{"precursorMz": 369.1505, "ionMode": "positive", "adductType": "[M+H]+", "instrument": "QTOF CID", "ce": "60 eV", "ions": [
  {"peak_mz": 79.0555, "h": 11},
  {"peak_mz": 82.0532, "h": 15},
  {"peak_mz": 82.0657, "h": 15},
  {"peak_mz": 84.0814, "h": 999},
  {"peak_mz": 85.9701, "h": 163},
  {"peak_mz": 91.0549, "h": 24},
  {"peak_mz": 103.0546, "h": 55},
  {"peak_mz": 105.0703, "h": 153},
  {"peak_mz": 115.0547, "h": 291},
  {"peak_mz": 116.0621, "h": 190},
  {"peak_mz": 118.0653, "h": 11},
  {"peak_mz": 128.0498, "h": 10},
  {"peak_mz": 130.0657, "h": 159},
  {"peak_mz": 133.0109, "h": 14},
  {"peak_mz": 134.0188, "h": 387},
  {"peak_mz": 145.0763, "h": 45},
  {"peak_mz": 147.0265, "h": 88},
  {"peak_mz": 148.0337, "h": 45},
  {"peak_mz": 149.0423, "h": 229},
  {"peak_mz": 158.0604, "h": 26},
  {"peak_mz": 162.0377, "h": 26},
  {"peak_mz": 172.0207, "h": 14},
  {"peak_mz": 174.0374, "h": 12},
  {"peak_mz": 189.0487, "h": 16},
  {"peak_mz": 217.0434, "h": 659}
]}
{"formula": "C18H20N6OS", "fragments": "217.0434 C11H9N2OS+; 84.0814 C5H10N+", "smiles": "Cc1ccccc1-c1cnc(NC(=O)N2CCCC(n3ccnn3)C2)s1"}
